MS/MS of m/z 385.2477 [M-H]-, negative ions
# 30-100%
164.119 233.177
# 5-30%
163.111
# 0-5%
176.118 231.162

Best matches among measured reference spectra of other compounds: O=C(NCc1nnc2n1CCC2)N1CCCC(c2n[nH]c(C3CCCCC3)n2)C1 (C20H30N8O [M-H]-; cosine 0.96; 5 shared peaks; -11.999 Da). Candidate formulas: C23H37ClF2 (-0.5 ppm), C16H31FN8O2 (-1.1 ppm), C18H34F4N2O2 (-1.7 ppm), C19H30N8O (+1.9 ppm); 33 CHNOPSFCl formulas within 10 ppm. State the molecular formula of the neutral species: C19H30N8O. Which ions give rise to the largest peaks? 233.177 C13H21N4-; 231.162 C13H19N4-; 164.119 C9H14N3-. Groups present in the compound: urea, piperidine. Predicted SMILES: C1CCCC(c2nc(C3CCCN(C(=O)NC(C)c4nncn4C)C3)n[nH]2)C1. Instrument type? Bruker timsTOF Pro 2. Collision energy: 60 eV. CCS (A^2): 198.0.
